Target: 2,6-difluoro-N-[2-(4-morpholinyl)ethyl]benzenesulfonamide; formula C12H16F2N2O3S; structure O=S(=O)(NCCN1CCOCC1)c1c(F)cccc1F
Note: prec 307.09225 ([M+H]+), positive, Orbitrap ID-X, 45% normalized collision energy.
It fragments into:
(114.09126) 100 = C6H12NO+
(176.98175) 32 = C6H3F2O2S+
(70.06507) 24 = C4H8N+
(220.02417) 13 = C8H8F2NO2S+
(84.08070) 10 = C5H10N+
(307.09268) 10 = C12H17F2N2O3S+
(100.07563) 10 = C5H10NO+
(88.07562) 7 = C4H10NO+
(42.03391) 4 = C2H4N+
(86.09634) 3 = C5H12N+
(129.01468) 2
